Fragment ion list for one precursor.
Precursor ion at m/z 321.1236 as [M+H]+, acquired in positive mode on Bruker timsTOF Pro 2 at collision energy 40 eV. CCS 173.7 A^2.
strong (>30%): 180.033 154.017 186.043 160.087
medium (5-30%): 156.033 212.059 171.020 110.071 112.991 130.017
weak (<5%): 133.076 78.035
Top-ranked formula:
C14H17ClN6O
Which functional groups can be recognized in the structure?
methoxy; aniline nitrogen; pyrrolidine; pyrimidine; aryl chloride
Proposed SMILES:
COC1CC(c2nc(C3CC3)n[nH]2)N(c2ncc(Cl)cn2)C1
